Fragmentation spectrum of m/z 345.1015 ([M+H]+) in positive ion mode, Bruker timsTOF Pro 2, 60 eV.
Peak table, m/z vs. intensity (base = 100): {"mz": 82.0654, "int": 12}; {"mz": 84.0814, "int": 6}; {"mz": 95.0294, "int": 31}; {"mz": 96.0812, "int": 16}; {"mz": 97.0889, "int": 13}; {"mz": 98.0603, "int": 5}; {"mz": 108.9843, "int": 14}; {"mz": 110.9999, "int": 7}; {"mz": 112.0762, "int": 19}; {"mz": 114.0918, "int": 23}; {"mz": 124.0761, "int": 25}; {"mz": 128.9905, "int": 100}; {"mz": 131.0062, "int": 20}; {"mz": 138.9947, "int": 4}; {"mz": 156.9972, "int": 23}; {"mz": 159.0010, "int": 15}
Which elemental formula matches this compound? C15H18ClFN2O4. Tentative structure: COCC1(C(N)=O)CCCN1C(=O)COc1ccc(Cl)c(F)c1.
